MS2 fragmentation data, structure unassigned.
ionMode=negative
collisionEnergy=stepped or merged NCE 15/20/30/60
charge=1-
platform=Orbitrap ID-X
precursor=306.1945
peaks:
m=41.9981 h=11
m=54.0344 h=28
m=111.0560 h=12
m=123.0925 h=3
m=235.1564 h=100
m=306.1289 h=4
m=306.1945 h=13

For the [M-H]- case the neutral comes to 306.1945 + 1.0073 = 307.2018 Da.
5 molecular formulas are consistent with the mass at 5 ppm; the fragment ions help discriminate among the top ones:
C12H26FN5O3 -0.6 ppm, 35%
C13H30N3O3P -2.3 ppm, 35%
C14H30ClN3O2 -2.9 ppm, 25%
C15H25N5O2 +3.1 ppm, 100%
C15H33NOS2 +4.6 ppm, 90%
m/z 111.0560 fits C5H7N2O- from C15H25N5O2 but has no sub-formula in C15H33NOS2.
Result: C15H25N5O2 explains the most MS/MS signal at +3.1 ppm, RDBE 6.
Major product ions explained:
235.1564 C12H19N4O-, loss of C3H5NO
111.0560 C5H7N2O-, loss of C10H17N3O
54.0344 C3H4N-, loss of C12H20N4O2
41.9981 CNO-, loss of C14H24N4O; cyanate
Here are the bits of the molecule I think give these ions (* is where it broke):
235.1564 *N1CCC(NC(=O)c2cc(C(C)C)nn2C)C1
It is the C15H25N5O2 compound drawn as CCNC(=O)N1CCC(NC(=O)c2cc(C(C)C)nn2C)C1.
Stereo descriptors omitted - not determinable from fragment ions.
